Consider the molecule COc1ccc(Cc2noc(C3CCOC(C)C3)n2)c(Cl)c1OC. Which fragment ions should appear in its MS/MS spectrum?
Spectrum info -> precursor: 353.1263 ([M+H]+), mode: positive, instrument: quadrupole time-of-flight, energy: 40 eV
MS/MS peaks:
<peaks>
> 107.0500 | 13 [C7H7O+]
> 135.0445 | 5 [C8H7O2+]
> 141.0102 | 7 [C7H6ClO+]
> 142.0182 | 5 [C7H7ClO+]
> 149.0718 | 6 [C8H9N2O+]
> 170.0135 | 6 [C8H7ClO2+]
> 177.0665 | 67
> 185.0370 | 100 [C9H10ClO2+]
> 191.0819 | 19 [C10H11N2O2+]
> 192.0898 | 41 [C10H12N2O2+]
> 196.0403 | 12
> 227.0592 | 5 [C10H12ClN2O2+]
</peaks>
